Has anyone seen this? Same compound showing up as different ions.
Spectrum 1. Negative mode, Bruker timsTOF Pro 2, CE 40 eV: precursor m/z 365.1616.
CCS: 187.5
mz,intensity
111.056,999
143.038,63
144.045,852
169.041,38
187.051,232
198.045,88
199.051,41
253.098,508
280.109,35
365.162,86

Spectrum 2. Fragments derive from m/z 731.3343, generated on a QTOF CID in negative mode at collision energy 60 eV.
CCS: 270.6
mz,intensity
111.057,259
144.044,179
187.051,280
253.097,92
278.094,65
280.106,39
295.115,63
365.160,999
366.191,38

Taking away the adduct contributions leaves 366.1689 from 365.1616 as [M-H]-, 366.1708 from 731.3343 as [2M-H]-.
Question: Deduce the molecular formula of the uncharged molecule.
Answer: C20H22N4O3
Question: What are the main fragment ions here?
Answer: from the [M-H]- precursor, 253.098 C15H13N2O2-; 198.045 C11H6N2O2-; 187.051 C10H7N2O2-; 144.045 C9H6NO-; 111.056 C5H7N2O-
Question: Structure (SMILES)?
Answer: CC(C)c1nc(C2CCCN(C(=O)c3cc(=O)c4ccccc4[nH]3)C2)no1
Question: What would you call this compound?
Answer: 2-{3-[5-(propan-2-yl)-1,2,4-oxadiazol-3-yl]piperidine-1-carbonyl}-1,4-dihydroquinolin-4-one
